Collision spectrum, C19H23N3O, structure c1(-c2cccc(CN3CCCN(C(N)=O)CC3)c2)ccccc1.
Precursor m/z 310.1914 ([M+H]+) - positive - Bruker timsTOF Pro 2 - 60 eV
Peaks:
TALL (over 30%): [152.063, 165.071, 167.086]
MEDIUM (5 to 30%): [128.063, 141.071, 151.055]
SHORT (up to 5%): [115.055]
